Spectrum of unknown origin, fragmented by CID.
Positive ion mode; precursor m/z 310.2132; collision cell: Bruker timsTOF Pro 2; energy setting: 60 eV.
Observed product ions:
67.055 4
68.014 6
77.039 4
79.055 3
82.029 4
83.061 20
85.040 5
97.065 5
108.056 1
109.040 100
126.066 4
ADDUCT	[M+H]+
FORMULA	C16H27N3O3
SMILES	COCC1(NC(=O)c2cn(C(C)(C)C)nc2C)CCOCC1
